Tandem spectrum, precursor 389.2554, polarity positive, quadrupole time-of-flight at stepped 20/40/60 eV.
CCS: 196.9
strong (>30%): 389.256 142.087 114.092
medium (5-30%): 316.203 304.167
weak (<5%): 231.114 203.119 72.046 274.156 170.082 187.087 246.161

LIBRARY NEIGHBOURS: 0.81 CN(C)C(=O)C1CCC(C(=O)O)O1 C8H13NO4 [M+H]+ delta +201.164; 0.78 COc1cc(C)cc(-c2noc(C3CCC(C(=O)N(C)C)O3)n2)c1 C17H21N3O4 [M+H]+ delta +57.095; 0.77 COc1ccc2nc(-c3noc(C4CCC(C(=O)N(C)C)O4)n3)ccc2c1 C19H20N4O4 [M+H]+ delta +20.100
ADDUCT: [M+H]+
FORMULA: C21H32N4O3
FRAGMENTS: 316.203 C18H26N3O2+, 142.087 C7H12NO2+, 114.092 C6H12NO+
SMILES: CC(C)N1CCN(c2cccc(NC(=O)C3CCC(C(=O)N(C)C)O3)c2)CC1
